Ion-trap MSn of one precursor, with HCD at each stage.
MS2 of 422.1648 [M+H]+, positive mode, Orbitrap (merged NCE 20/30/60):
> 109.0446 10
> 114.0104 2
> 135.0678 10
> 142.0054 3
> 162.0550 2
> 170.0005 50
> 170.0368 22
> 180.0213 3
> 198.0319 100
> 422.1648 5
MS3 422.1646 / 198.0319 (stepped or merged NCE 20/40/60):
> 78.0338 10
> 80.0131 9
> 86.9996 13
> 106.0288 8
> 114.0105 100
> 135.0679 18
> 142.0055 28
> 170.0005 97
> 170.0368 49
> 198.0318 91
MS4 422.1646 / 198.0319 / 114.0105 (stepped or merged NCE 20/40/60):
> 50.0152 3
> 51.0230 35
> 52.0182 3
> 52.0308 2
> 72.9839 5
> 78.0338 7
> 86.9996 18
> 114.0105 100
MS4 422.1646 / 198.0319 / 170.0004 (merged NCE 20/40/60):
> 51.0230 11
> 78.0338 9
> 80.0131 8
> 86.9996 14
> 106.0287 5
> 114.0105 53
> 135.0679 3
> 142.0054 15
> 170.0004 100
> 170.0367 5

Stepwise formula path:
C21H26ClFN3O3+, minus C12H17FN2O gives C9H9ClNO2+, minus C4H4O2 gives C5H5ClN+
C21H26ClFN3O3+, minus C12H17FN2O gives C9H9ClNO2+, minus C2H4 gives C7H5ClNO2+
Give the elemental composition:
C21H25ClFN3O3
What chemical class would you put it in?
Phenol ethers / Aminophenyl ethers
Which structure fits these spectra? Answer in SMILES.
c1(OCC)cc(N)c(Cl)cc1C(=O)NCC1CN(Cc2ccc(F)cc2)CCO1
Identify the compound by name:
Mosapride
